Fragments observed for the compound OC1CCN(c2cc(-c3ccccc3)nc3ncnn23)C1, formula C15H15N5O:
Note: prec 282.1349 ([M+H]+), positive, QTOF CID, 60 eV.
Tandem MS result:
77.039 = 0.13 = C6H5+ | 101.039 = 0.16 | 103.042 = 0.32 | 103.054 = 0.14 | 104.050 = 0.20 | 115.055 = 0.20 | 116.050 = 0.15 | 128.051 = 1.00 | 143.060 = 0.13 | 155.061 = 0.51 | 169.064 = 0.11 | 170.072 = 0.27 | 171.068 = 0.94 = C9H7N4+ | 180.081 = 0.14 | 195.067 = 0.35 = C11H7N4+ | 197.083 = 0.38 = C11H9N4+ | 224.094 = 0.21 = C12H10N5+
Ion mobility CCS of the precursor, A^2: 166.3
